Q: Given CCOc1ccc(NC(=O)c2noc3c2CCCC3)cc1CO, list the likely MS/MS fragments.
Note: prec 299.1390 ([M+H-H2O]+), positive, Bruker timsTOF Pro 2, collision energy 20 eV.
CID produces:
150.0559	999	C8H8NO2+
299.1402	678	C17H19N2O3+
269.1292	420	C16H17N2O2+
227.1195	389	C14H15N2O+
271.1456	355	C16H19N2O2+
256.1213	288	C15H16N2O2+
255.1136	251	C15H15N2O2+
176.0714	206	C10H10NO2+
Collision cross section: 178.6
